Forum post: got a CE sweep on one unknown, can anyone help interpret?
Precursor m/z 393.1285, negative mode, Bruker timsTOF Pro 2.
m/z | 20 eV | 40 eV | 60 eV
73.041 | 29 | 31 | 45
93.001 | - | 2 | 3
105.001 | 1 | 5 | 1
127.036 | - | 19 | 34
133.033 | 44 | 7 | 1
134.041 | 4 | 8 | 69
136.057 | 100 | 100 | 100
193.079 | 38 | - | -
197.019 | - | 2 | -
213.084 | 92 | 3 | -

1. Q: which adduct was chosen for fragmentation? [M+HCOO]-
2. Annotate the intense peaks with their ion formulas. 213.084 C10H11F2N2O-; 136.057 C8H7FN-; 134.041 C8H5FN-; 133.033 C5H9O2S-; 73.041 C2H5N2O-
3. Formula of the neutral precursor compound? C15H22F2N2O3S
4. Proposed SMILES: CCS(=O)(=O)CC(C)N(C)C(=O)NCCc1ccc(F)cc1F
